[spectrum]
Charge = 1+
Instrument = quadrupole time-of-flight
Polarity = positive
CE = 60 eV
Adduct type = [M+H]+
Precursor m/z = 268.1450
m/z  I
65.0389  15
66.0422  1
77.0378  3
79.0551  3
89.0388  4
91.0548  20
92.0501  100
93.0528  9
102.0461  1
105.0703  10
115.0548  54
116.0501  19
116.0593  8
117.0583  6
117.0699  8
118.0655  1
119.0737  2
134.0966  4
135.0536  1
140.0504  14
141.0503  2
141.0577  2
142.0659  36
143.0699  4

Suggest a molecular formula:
C16H17N3O
Structure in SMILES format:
O=C(NCc1ccccn1)N1CCc2ccccc2C1
